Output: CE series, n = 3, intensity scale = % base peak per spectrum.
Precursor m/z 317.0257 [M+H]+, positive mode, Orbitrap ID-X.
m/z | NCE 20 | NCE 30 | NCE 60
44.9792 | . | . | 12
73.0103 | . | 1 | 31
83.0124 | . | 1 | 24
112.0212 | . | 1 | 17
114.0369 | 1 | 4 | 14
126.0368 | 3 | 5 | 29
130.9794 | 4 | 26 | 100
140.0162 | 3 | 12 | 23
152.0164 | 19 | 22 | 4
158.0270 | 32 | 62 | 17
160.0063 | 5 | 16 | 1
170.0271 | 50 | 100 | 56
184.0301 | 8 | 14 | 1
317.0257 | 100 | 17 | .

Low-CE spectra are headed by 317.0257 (C11H13N2O5S2+); high-CE spectra are headed by 130.9794 (C4H3O3S+).
Peak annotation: 184.0301 C7H8N2O2S+; 170.0271 C7H8NO2S+; 160.0063 C5H6NO3S+; 158.0270 C6H8NO2S+; 152.0164 C7H6NOS+; 140.0162 C6H6NOS+; 130.9794 C4H3O3S+; 126.0368 C6H8NS+. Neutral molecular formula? C11H12N2O5S2. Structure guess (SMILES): Cc1nc(CCNS(=O)(=O)c2ccoc2)sc1C(=O)O.
